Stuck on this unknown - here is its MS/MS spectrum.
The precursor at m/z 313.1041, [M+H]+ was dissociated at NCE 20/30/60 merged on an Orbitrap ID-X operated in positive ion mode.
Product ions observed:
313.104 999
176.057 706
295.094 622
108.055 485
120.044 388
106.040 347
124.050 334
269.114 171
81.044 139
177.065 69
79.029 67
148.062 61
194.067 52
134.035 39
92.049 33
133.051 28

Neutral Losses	H2O (water) to 295.094; CO2 (carbon dioxide) to 269.114
Formula	C14H12N6O3
Class	Pteridines and derivatives
Groups	carboxylic acid, aniline nitrogen, benzene ring, pyrimidine
Smiles	Nc1nc(=O)c2nc(CNc3ccc(C(=O)O)cc3)cnc2[nH]1
Name	4-[(2-amino-4-hydroxypteridin-6-yl)methylamino]benzoic acid
